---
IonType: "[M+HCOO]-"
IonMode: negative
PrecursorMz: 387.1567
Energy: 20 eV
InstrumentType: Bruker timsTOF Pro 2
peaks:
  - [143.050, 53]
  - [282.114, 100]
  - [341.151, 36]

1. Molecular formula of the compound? C19H22N2O4
2. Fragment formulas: 341.151 C19H21N2O4-, 282.114 C17H16NO3-, 143.050 C10H7O-
3. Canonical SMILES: NC(=O)CC1(O)CCCN(C(=O)COc2ccc3ccccc3c2)C1
4. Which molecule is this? 2-{3-hydroxy-1-[2-(naphthalen-2-yloxy)acetyl]piperidin-3-yl}acetamide
